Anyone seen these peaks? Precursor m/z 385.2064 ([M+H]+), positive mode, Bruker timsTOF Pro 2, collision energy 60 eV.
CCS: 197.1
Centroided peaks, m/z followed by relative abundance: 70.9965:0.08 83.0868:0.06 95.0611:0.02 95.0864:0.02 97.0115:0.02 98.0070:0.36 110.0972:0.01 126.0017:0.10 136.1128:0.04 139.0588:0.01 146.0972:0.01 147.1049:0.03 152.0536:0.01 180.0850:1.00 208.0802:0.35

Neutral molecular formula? C21H28N4OS. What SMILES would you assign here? C1CN(C(=O)c2sc(C3CCCCC3)nc2C)CCC1Nc1ccccn1. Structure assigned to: N-[1-(2-cyclohexyl-4-methyl-1,3-thiazole-5-carbonyl)piperidin-4-yl]pyridin-2-amine.
